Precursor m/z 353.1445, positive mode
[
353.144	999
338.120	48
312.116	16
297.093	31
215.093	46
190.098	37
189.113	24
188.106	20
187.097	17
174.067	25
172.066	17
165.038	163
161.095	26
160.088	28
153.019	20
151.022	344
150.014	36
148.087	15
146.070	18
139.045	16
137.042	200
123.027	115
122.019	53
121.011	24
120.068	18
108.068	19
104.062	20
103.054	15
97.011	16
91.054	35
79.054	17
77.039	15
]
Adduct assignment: [M+H]+
Identify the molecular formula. C19H20N4OS
Detected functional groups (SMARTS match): amide; thioether; benzene ring; pyridine; pyrazole
Proposed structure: c1(C)cc(C)nn1-c1ccc(NC(=O)c2cc(SC)ccc2C)cn1
Instrument: Bruker timsTOF Pro 2
CE: stepped 20/40/60 eV
CCS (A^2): 195.9
